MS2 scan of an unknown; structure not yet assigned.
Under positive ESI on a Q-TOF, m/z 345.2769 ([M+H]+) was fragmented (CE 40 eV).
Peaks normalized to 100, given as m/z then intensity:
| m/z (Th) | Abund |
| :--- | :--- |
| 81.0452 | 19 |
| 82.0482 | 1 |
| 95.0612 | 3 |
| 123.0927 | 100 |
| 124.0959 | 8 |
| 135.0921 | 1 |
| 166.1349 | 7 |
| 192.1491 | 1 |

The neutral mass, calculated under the [M+H]+ assumption, is 345.2769 - 1.0073 = 344.2696 Da.
Candidate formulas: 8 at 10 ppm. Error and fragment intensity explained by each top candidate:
C16H33FN6O -1.1 ppm, 92%
C19H32N6 +2.3 ppm, 94%
C23H36O2 -5.5 ppm, 6%
C18H36N2O4 +6.1 ppm, 5%
C16H36N6S -7.5 ppm, 92%
Top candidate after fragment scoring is C19H32N6 at +2.3 ppm with RDBE 7.
Reading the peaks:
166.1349 C9H16N3+, loss of C10H17N3
123.0927 C7H11N2+, loss of C12H22N4
81.0452 C4H5N2+, loss of C15H28N4
Result: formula C19H32N6, SMILES C1CCN(C)C(c2cnn(C)c2)C1CN(C)Cc1nccn1C(C)C
